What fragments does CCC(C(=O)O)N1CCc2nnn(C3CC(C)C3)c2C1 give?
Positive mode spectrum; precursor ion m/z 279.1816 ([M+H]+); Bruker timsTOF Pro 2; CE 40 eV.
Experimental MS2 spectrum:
211.119 17
165.114 100
137.108 21
116.071 80
111.093 10
97.077 16
96.056 97
95.061 11
88.076 75
80.051 11
70.065 76
69.070 20
